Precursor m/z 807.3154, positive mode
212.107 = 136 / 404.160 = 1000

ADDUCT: [2M+H]+
FORMULA: C23H21N3O4
FRAGMENTS: 404.160 C23H22N3O4+; 212.107 C14H14NO+
RDBE: 15
SMILES: Cc1ccc(C)c(Oc2ccc(CNC(=O)Cn3c(=O)oc4ccccc43)cn2)c1
INSTRUMENT: Bruker timsTOF Pro 2
COLLISION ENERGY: 20/40/60 eV combined
CCS: 254.7
